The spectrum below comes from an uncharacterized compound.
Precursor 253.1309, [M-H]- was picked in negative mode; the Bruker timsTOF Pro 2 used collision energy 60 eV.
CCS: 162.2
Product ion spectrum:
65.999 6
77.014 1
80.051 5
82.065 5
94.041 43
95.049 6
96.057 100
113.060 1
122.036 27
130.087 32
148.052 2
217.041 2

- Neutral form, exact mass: 254.1379
- Annotate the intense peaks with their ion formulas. 130.087 C6H12NO2-; 122.036 C5H4N3O-; 96.057 C4H6N3-; 95.049 C6H7O-; 94.041 C4H4N3-; 82.065 C5H8N-; 80.051 C5H6N-; 65.999 C3NO-
- Molecular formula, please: C11H18N4O3
- Resolved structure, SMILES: C(CCCC)(NC(=O)Cc1nc(C)n[nH]1)C(=O)O
